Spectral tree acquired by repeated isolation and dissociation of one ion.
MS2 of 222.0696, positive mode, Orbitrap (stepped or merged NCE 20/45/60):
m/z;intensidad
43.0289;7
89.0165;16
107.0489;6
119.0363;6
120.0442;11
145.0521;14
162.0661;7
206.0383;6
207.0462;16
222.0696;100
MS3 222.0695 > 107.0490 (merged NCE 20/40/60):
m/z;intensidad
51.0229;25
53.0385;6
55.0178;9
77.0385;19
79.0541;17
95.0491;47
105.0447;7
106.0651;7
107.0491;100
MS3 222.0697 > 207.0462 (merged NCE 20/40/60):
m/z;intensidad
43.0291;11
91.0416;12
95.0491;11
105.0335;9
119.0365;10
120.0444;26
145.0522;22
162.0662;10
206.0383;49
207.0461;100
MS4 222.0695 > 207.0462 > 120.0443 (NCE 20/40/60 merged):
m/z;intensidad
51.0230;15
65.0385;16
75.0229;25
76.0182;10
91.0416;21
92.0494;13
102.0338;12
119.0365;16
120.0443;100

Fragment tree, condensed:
C10H12N3OS+ -(C3H5N3S)-> C7H7O+
C10H12N3OS+ -(CH3)-> C9H9N3OS+
1. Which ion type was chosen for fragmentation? [M+H]+
2. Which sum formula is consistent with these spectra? C10H11N3OS
3. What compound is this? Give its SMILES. COc1ccccc1-c1nc(SC)n[nH]1
